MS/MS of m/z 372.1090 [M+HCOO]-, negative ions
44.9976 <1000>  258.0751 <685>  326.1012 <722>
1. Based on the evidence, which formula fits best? C18H17NO5
2. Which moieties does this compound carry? amide; alcohol; methoxy; benzene ring; furan
3. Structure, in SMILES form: COc1ccc(C(=O)NCC(O)(c2ccoc2)c2ccco2)cc1
4. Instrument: Orbitrap ID-X
5. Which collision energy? 15% (normalized)
